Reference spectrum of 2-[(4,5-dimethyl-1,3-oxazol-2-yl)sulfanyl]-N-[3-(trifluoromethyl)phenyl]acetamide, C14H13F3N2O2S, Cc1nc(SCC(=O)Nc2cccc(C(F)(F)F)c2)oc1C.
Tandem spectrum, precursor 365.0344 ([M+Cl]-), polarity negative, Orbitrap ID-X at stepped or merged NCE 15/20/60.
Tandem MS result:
329.0576/100 = C14H12F3N2O2S-
128.0169/43 = C5H6NOS-
255.0744/19
186.0526/15 = C9H7F3N-
185.0324/12
160.0370/11
57.9751/10 = CNS-
111.0559/6
